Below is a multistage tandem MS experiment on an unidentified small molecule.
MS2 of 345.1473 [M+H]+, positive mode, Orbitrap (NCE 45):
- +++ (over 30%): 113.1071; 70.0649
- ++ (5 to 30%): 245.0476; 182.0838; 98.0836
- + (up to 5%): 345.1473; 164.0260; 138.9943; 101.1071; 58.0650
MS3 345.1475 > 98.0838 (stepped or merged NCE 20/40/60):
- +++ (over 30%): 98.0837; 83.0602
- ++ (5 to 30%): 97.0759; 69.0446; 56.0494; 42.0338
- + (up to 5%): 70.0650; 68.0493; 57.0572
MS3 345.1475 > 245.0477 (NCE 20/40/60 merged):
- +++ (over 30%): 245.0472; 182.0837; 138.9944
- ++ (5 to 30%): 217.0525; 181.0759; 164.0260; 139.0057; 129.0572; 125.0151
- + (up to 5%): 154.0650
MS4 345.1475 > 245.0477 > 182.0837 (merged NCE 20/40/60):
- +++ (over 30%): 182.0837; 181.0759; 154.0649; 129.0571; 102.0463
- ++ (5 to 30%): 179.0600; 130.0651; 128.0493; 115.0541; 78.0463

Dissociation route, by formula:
C18H22ClN4O+ -(C13H12ClN2O)-> C5H10N2+
C18H22ClN4O+ -(C5H12N2)-> C13H10ClN2O+ -(CClO)-> C12H10N2+
Q: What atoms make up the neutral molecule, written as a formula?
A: C18H21ClN4O
Q: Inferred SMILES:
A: c1ccc(-c2cc(CC(C#N)CN3CCN(C)CC3)no2)c(Cl)c1
